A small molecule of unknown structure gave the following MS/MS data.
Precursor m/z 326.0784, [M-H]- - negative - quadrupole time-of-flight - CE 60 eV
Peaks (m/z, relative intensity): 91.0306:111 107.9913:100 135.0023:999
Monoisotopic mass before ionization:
327.0853
Proposed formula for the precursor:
C14H14F2N3O2S-
Annotate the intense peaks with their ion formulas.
135.0023 C6H3N2S-
Which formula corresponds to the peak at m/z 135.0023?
C6H3N2S-
m/z 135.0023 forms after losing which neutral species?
C8H11F2NO2
From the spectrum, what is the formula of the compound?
C14H15F2N3O2S
How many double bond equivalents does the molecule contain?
8
Contained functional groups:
amide, alcohol, pyridine, thiazole
Structure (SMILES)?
O=C(NCC1(O)CCC(F)(F)CC1)c1nc2cccnc2s1
